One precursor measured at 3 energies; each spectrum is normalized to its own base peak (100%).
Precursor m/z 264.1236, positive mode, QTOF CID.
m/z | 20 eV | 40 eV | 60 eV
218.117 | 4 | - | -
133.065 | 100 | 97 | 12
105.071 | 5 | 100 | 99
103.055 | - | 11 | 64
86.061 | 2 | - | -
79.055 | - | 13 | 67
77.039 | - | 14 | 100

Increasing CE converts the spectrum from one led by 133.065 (C9H9O+) to one led by 77.039 (C6H5+).
Adduct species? [M+H]+. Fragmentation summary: 133.065 C9H9O+, 105.071 C8H9+, 103.055 C8H7+, 77.039 C6H5+. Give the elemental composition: C14H17NO4. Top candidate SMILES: C(=O)(NC1CCOC1C(=O)O)c1ccc(C)c(C)c1.
